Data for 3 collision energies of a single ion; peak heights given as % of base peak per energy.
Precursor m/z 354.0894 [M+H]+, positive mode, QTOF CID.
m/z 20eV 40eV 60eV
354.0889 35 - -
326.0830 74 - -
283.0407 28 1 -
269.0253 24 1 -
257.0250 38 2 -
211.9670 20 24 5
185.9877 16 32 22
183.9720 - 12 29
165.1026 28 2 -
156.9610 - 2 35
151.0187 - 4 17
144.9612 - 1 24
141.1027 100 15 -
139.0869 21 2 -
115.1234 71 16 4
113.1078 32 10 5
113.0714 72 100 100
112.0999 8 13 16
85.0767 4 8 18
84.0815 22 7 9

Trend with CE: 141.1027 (C7H13N2O+) dominant early, 113.0714 (C5H9N2O+) dominant late.
Top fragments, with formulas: 144.9612 C6H3Cl2+, 141.1027 C7H13N2O+, 139.0869 C7H11N2O+, 115.1234 C6H15N2+, 113.1078 C6H13N2+, 113.0714 C5H9N2O+, 112.0999 C6H12N2+, 85.0767 C4H9N2+. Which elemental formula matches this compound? C15H17Cl2N5O. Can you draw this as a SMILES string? c1(C(=O)N2CCCN(C)CC2)cnnn1-c1c(Cl)cccc1Cl.
